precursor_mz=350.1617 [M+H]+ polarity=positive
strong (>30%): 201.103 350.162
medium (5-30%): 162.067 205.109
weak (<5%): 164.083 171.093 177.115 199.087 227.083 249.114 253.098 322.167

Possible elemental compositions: C19H19N5O2 (+1.6 ppm), C15H27NO6S (-4.3 ppm), C13H21F2N5O4 (-5.0 ppm), C14H17F2N9 (-8.8 ppm); 55 CHNOPSFCl formulas within 10 ppm
Identify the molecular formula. C19H19N5O2
Canonical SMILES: Cn1cc(-c2cc(CN3CCOC(c4cccc(C#N)c4)C3)on2)cn1
Which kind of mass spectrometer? Bruker timsTOF Pro 2
Which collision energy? 20 eV
CCS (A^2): 197.4
